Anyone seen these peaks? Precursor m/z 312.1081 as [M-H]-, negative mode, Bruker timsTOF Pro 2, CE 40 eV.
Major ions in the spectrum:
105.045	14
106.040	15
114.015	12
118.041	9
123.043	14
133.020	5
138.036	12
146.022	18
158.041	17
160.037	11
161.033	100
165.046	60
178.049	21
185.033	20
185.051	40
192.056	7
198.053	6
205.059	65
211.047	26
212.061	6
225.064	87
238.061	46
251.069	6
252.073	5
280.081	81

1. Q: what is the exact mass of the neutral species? 313.1150
2. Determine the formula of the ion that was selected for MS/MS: C13H13F3N5O-
3. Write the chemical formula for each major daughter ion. 280.081 C12H9F3N5-; 225.064 C11H8F3N2-; 205.059 C11H7F2N2-; 185.033 C8H4F3N2-; 161.033 C6H4F3N2-
4. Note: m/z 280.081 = C12H9F3N5-
5. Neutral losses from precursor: CH4O (methanol) to 280.081
6. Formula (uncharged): C13H14F3N5O
7. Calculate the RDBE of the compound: 8
8. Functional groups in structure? methoxy; pyridine; pyrrolidine; trifluoromethyl
9. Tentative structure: COC1CN(c2ccc(C(F)(F)F)cn2)CC1c1c[nH]nn1
